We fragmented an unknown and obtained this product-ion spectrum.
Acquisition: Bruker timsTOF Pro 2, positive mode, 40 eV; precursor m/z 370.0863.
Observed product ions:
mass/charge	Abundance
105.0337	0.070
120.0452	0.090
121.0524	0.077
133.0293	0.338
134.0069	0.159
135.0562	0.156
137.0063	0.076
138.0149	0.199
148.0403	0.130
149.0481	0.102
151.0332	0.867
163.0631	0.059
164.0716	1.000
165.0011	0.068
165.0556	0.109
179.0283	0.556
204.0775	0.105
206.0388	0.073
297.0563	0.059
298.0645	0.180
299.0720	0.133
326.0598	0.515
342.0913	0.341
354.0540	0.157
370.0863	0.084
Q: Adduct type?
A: [M+H]+
Q: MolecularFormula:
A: C18H15N3O4S
Q: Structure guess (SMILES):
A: COc1ccc(-c2nc3sc(=Cc4ccc(C)o4)c(=O)n3n2)cc1OC
